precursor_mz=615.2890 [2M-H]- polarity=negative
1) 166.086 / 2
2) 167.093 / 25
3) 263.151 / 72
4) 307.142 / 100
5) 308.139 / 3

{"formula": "C14H20N4O4", "fragments": "263.151 C13H19N4O2-", "smiles": "O=C(NC(C)C(=O)Nc1cnn(CC(=O)O)c1)C1CCCC1", "instrument": "Bruker timsTOF Pro 2", "collision_energy": "40 eV", "ccs": "247.4"}
